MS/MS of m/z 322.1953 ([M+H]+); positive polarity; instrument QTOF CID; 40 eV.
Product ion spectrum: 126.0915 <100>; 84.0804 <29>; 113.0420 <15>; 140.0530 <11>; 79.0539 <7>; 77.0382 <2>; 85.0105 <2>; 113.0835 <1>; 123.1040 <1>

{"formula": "C17H27N3OS", "smiles": "CC(=O)N(CC1CCCN1Cc1ncc(C(C)C)s1)C1CC1"}
